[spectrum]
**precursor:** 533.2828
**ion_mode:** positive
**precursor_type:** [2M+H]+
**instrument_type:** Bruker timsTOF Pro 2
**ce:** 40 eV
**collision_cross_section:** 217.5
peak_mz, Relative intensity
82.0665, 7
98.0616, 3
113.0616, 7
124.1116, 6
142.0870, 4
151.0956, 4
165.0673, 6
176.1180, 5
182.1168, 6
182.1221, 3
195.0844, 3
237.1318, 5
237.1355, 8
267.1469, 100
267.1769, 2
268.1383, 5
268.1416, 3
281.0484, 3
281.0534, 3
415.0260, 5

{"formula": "C12H18N4O3", "smiles": "CC1(C(=O)N2CCC(O)(Cn3ccnn3)C2)COC1", "name": "1-(3-methyloxetane-3-carbonyl)-3-[(1H-1,2,3-triazol-1-yl)methyl]pyrrolidin-3-ol"}
